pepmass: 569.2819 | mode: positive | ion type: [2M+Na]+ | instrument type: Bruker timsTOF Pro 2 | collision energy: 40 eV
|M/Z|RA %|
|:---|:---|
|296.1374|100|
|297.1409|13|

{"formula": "C15H19N3O2", "precursor_ion": "C30H38N6NaO4+"}
